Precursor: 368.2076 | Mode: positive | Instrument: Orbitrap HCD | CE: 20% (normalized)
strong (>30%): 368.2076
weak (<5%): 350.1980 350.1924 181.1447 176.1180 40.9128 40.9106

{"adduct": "[M+H]+", "neutral_mass": "367.2008", "formula": "C20H25N5O2", "smiles": "CC(C)C(=O)Nc1cc(C(=O)Nc2cccnc2N2CCCCC2)ccn1"}
